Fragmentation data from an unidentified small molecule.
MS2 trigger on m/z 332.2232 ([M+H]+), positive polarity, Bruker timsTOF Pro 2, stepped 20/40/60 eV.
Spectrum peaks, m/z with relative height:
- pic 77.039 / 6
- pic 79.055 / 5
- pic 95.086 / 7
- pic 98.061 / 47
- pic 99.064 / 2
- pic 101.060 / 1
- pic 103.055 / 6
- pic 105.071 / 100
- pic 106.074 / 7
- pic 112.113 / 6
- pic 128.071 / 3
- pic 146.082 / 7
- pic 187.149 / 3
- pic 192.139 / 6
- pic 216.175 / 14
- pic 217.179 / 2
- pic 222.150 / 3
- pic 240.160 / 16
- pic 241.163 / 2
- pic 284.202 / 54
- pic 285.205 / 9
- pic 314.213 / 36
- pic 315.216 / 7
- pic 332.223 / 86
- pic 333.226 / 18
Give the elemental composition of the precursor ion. C20H30NO3+. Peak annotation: 314.213 C20H28NO2+, 284.202 C19H26NO+, 240.160 C13H22NO3+, 216.175 C15H22N+, 146.082 C6H12NO3+, 105.071 C8H9+, 98.061 C5H8NO+, 95.086 C7H11+. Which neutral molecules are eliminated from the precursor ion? H2O (water) to 314.213. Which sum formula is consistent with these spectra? C20H29NO3. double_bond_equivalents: 7. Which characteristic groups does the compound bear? amide, alcohol, benzene ring. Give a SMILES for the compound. C1CCCC(CNC(=O)C2(O)CCOCC2)(c2ccccc2C)C1. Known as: 4-hydroxy-N-{[1-(2-methylphenyl)cyclohexyl]methyl}oxane-4-carboxamide.
